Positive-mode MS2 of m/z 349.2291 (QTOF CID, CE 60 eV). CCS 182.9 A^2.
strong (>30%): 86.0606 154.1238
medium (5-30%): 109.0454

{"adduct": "[M+H]+", "formula": "C20H29FN2O2", "precursor_ion": "C20H30FN2O2+", "fragments": "154.1238 C9H16NO+; 109.0454 C7H6F+; 86.0606 C4H8NO+", "diagnostic_ions": "109.0454 = fluorobenzyl", "smiles": "c1(C(C)(C)CNC(=O)C2COCCN2C2CCCC2)cccc(F)c1"}
